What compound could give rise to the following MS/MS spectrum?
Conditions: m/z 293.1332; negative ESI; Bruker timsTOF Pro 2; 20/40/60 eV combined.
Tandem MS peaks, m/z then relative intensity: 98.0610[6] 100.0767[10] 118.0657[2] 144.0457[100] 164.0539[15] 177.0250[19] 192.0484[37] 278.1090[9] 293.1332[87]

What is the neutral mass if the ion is [M-H]-? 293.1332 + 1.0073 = 294.1405 Da.
At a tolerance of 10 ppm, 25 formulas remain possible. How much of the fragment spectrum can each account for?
C15H22N2O2S +0.9 ppm, 100%
C10H23ClN6S +3.9 ppm, 83%
C8H19FN8OS +6.2 ppm, 100%
C12H24Cl2N4 +9.1 ppm, 79%
Candidate C15H22N2O2S preferred (+0.9 ppm, RDBE 6); candidates such as C8H19FN8OS achieve the same coverage only with more heteroatom kinds.
Interpreting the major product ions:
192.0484 C10H10NOS-, loss of C5H11NO
177.0250 C9H7NOS-, loss of C6H14NO
164.0539 C9H10NS-, loss of C6H11NO2
144.0457 C9H6NO-, loss of C6H15NOS
100.0767 C5H10NO-, loss of C10H11NOS
Substructure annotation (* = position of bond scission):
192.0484 *C(=O)NCc1cccc(CSC)c1
177.0250 *SCc1cccc(CNC(*)=O)c1
164.0539 *NCc1cccc(CSC)c1
144.0457 *Cc1cccc(CNC(*)=O)c1
Top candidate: (2S)-2-(hydroxymethyl)-N-({3-[(methylsulfanyl)methyl]phenyl}methyl)pyrrolidine-1-carboxamide, C15H22N2O2S, SMILES CSCc1cccc(CNC(=O)N2CCCC2CO)c1
